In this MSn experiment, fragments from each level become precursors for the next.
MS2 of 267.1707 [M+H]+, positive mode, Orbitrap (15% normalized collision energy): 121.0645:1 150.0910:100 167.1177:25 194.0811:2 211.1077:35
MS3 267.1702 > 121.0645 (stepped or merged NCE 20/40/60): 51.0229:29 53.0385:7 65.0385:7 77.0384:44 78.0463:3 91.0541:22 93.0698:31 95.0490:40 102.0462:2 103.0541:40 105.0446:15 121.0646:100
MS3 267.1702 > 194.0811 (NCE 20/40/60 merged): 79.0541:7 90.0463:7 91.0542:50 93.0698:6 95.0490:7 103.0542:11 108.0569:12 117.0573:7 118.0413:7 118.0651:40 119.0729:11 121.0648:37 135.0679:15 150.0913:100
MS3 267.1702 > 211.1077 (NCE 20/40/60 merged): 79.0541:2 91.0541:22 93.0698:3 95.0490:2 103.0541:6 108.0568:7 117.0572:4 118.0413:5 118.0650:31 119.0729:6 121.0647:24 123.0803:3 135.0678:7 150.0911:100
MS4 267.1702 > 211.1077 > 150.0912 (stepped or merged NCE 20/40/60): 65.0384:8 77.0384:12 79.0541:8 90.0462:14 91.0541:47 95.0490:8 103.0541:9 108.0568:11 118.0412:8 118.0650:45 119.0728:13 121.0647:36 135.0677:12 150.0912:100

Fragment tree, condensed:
C14H23N2O3+ -(C6H14N2O2)-> C8H9O+
C14H23N2O3+ -(C4H11N)-> C10H12NO3+
C14H23N2O3+ -(C4H8)-> C10H15N2O3+ -(CH3NO2)-> C9H12NO+
{"formula": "C14H22N2O3", "smiles": "COc1ccccc1C(CN)NC(=O)OC(C)(C)C"}
